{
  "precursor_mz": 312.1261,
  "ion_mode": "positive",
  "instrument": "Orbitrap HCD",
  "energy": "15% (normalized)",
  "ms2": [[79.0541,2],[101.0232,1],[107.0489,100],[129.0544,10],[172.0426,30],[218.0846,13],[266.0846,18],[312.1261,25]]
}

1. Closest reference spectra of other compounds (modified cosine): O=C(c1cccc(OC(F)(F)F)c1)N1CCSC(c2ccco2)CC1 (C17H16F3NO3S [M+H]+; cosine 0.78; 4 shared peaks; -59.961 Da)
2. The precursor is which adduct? [M+H]+
3. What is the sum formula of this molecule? C15H21NO4S
4. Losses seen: C2H6O (ethanol) to 266.0846
5. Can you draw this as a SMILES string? CCOC(=O)CCC(=O)N1CCSC(c2ccco2)CC1
